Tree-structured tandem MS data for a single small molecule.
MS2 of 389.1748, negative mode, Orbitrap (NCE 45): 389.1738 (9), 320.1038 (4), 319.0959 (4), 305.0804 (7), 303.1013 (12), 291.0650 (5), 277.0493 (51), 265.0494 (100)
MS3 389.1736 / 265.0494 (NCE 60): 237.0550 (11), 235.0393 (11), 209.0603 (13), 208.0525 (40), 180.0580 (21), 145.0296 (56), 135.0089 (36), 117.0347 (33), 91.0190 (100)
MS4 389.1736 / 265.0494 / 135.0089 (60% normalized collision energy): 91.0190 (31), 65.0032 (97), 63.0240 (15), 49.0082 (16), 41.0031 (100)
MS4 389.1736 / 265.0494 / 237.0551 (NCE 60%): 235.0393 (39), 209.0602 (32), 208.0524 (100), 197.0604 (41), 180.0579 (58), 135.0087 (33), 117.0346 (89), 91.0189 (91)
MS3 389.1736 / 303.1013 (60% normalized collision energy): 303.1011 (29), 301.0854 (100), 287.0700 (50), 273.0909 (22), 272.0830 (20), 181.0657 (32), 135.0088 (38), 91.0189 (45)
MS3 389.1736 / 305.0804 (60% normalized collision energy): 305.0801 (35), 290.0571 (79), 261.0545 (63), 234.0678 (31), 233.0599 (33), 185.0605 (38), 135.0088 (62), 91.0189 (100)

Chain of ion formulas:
C25H25O4-, minus C9H16 gives C16H9O4-, minus CO gives C15H9O3-
C25H25O4-, minus C5H10O gives C20H15O3-
C25H25O4-, minus C6H12 gives C19H13O4-
Question: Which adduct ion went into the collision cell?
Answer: [M-H]-
Question: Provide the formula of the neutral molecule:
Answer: C25H26O4
Question: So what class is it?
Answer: Isoflav-2-enes
Question: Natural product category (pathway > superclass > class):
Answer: Shikimates and Phenylpropanoids; Isoflavonoids; Isoflavones
Question: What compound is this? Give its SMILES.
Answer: CC(C)=CCCC(C)=CCc1cc(-c2coc3cc(O)ccc3c2=O)ccc1O
Question: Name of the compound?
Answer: Corylifol A
